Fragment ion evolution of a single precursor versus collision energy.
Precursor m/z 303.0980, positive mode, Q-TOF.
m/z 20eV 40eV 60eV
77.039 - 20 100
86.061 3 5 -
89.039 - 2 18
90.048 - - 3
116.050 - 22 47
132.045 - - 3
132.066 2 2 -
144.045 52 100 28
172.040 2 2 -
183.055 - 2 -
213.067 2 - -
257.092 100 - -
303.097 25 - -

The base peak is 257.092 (C14H13N2O3+) when the collision energy is low and 77.039 (C6H5+) when it is high.
{"adduct": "[M+H]+", "fragments": "257.092 C14H13N2O3+; 144.045 C9H6NO+; 116.050 C8H6N+; 77.039 C6H5+", "formula": "C15H14N2O5", "smiles": "O=C(O)C1CN(C(=O)c2cc(-c3ccccc3)no2)CCO1"}
